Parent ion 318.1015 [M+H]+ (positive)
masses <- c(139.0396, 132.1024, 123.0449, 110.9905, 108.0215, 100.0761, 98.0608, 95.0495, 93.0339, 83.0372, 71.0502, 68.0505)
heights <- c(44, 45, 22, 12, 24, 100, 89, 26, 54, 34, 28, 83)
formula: C13H19NO6S
fragments: 132.1024 C6H14NO2+; 100.0761 C5H10NO+; 98.0608 C5H8NO+; 95.0495 C6H7O+; 93.0339 C6H5O+; 83.0372 C4H5NO+; 71.0502 C4H7O+; 68.0505 C4H6N+
smiles: COc1cccc(O)c1S(=O)(=O)N1CC(OC)C(OC)C1
instrument: Bruker timsTOF Pro 2
collision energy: 40 eV
ccs: 162.7
